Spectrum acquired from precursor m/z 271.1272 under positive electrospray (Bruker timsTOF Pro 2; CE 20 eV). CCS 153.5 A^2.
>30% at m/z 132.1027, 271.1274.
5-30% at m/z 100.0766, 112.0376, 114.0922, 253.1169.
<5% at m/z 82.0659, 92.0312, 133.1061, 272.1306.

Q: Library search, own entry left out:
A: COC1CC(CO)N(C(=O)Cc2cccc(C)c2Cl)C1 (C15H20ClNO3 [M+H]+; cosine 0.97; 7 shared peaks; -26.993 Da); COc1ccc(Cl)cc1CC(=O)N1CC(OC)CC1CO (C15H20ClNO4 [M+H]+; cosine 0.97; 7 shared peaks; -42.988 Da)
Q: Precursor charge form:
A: [M+H]+
Q: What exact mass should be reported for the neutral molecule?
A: 270.1191
Q: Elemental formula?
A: C10H17F3N2O3
Q: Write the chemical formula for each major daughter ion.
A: 253.1169 C10H16F3N2O2+; 132.1027 C6H14NO2+; 114.0922 C6H12NO+; 112.0376 C3H5F3N+; 100.0766 C5H10NO+; 82.0659 C5H8N+
Q: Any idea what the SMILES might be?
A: COC1CC(CO)N(C(=O)CNCC(F)(F)F)C1
